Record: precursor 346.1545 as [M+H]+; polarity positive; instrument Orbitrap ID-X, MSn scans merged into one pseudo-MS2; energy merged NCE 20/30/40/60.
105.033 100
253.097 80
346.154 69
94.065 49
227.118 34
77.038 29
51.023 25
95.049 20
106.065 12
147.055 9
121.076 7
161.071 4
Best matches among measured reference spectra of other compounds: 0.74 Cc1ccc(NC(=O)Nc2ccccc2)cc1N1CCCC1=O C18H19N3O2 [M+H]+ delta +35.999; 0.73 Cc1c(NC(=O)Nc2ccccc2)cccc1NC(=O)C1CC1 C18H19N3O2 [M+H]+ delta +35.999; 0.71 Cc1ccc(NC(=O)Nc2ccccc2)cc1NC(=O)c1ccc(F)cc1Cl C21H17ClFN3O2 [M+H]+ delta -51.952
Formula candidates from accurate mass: C11H25F2N5OS2 (+1.1 ppm), C21H19N3O2 (-1.5 ppm), C11H25FN3O6P (+2.1 ppm); 30 CHNOPSFCl formulas within 5 ppm
Molecular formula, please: C21H19N3O2
What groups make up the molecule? amide, urea, benzene ring
Give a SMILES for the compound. Cc1cc(NC(=O)Nc2ccccc2)ccc1NC(=O)c1ccccc1
